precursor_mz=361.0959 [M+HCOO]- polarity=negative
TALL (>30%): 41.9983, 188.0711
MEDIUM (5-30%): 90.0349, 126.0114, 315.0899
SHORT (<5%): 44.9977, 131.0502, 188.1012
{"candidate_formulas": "C17H17ClN2O2 (-0.5 ppm), C13H15F3N4S (+2.4 ppm), C13H18FN2O4P (-3.6 ppm), C11H17F4N2O2P (+4.2 ppm); 27 CHNOPSFCl formulas within 5 ppm", "formula": "C17H17ClN2O2", "precursor_ion": "C18H18ClN2O4-", "smiles": "O=C(NCC1(O)CCc2ccccc21)Nc1ccccc1Cl", "instrument": "Orbitrap ID-X, MSn scans merged into one pseudo-MS2", "collision_energy": "NCE 15/20/40/60 merged"}
